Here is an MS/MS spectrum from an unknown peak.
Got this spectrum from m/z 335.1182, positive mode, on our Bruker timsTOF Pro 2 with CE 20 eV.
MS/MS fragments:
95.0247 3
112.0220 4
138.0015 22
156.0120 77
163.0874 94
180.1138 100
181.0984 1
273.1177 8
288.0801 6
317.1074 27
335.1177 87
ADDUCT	[M+H]+
NEUTRAL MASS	334.1100
PRECURSOR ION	C15H19N4O3S+
FRAGMENTS	180.1138 C9H14N3O+; 163.0874 C9H11N2O+; 156.0120 C6H6NO2S+
FORMULA	C15H18N4O3S
RDBE	9
GROUPS	carboxylic acid, amide, pyrazole, thiazole
SMILES	O=C(O)c1csc(CCNC(=O)c2ccn(C3CCCC3)n2)n1
